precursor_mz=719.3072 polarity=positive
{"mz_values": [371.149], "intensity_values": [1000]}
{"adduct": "[2M+Na]+", "formula": "C20H20N4O2", "instrument": "Bruker timsTOF Pro 2", "collision_energy": "20/40/60 eV combined", "ccs": "260.6"}
